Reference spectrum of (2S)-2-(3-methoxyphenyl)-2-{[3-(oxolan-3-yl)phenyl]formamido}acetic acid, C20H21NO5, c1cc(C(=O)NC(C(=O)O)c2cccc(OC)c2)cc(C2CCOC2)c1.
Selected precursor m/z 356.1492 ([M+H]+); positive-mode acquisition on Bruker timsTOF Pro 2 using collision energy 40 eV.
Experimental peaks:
91.0551 [10]  109.0651 [3]  119.0497 [17]  128.0628 [2]  129.0701 [2]  131.0865 [2]
136.0765 [5]  147.0811 [7]  175.0759 [100]
Collision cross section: 189.1
